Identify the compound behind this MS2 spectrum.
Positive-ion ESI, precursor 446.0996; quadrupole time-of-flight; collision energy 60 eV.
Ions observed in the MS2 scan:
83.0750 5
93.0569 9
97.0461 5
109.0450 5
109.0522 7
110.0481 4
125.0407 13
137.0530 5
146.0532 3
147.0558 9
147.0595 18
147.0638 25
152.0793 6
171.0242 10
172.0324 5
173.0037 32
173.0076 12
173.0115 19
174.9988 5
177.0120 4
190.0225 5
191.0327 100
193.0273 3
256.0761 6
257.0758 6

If [M+H]+ is correct, the neutral compound is 446.0996 - 1.0073 = 445.0923 Da.
303 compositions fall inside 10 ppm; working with C21H20FN3O3S2 (-1.5 ppm; RDBE 13).
Peak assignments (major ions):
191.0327 C11H8FS+, loss of C10H13N3O3S
177.0120 C8H5N2OS+, loss of C13H16FNO2S
109.0450 C7H6F+, loss of C14H15N3O3S2; fluorobenzyl
97.0461 C6H6F+, loss of C15H15N3O3S2
Substructures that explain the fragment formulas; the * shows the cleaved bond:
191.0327 *C(c1ccc(F)cc1)c1cccs1
109.0450 *C(*)c1ccc(F)cc1
97.0461 *c1ccc(F)cc1
The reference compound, NS(=O)(=O)c1ccc2c(c1)CCN2CC(=O)NC(c1ccc(F)cc1)c1cccs1, has the formula C21H20FN3O3S2.
